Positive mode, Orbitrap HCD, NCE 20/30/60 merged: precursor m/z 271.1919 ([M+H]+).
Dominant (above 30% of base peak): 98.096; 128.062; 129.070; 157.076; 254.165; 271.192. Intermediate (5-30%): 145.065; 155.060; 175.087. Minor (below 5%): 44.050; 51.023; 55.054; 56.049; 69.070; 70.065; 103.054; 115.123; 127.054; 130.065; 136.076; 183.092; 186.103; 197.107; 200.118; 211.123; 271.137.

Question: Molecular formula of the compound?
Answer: C16H22N4
Question: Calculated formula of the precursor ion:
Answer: C16H23N4+
Question: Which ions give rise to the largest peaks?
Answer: 254.165 C16H20N3+; 157.076 C10H9N2+; 155.060 C10H7N2+; 98.096 C6H12N+; 55.054 C4H7+
Question: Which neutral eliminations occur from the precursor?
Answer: H3N (ammonia) to 254.165
Question: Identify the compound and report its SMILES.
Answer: CC1CC(N)CCN1Cc1cc(-c2ccccc2)n[nH]1
